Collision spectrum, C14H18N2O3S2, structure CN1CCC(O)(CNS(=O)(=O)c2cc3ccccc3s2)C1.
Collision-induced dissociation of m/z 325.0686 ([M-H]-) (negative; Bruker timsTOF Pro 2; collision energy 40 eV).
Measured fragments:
S >30%: m/z 133.0122 [C8H5S-],211.9847 [C8H6NO2S2-]
M 5-30%: m/z 77.9656 [NO2S-],147.0153,148.0225
W <5%: m/z 149.0066,325.0672 [C14H17N2O3S2-]
